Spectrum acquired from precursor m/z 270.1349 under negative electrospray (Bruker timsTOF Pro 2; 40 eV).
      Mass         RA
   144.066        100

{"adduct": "[M-H]-", "candidate_formulas": "C13H21NO5 (+0.8 ppm), C8H22ClN5O3 (+3.9 ppm), C7H22N5O4P (+4.6 ppm); 13 CHNOPSFCl formulas within 10 ppm", "formula": "C13H21NO5", "fragments": "144.066 C6H10NO3-", "smiles": "CC1CN(C(=O)CC2CCCCO2)CC(C(=O)O)O1"}
